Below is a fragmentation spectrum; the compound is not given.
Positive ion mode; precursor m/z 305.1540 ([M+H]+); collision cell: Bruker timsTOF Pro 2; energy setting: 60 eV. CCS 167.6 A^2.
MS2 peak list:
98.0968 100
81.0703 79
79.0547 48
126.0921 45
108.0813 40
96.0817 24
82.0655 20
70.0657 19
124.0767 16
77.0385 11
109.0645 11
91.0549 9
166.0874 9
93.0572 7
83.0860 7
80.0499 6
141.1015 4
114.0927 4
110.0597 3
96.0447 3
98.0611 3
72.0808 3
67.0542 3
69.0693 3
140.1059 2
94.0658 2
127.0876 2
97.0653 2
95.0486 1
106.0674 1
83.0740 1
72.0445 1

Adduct [M+H]+ -> M = 305.1540 - 1.0073 = 304.1467 Da
We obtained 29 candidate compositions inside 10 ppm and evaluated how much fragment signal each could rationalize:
C13H22ClFN4O +0.3 ppm, 99%
C12H22FN4O2P +0.9 ppm, 99%
C11H18F2N6O2 +2.6 ppm, 99%
C13H24N2O4S +3.4 ppm, 99%
C10H20N6O5 -9.2 ppm, 99%
No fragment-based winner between C13H24N2O4S and C10H20N6O5; C13H24N2O4S is assigned (+3.4 ppm, RDBE 3).
Peak-by-peak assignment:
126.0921 C7H12NO+, loss of C6H13NO3S
124.0767 C7H10NO+, loss of C6H15NO3S
108.0813 C7H10N+, loss of C6H15NO4S
98.0968 C6H12N+, loss of C7H13NO4S
96.0817 C6H10N+, loss of C7H15NO4S
82.0655 C5H8N+, loss of C8H17NO4S
81.0703 C6H9+, loss of C7H16N2O4S
79.0547 C6H7+, loss of C7H18N2O4S
70.0657 C4H8N+, loss of C9H17NO4S
Cleavage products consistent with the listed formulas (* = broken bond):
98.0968 *C1CCC(C)N(*)C1
96.0817 *C1CCC(C)N(*)C1
The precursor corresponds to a C13H24N2O4S species with structure CC(C)CS(=O)(=O)CC(=O)N1CC(C(N)=O)CCC1C.
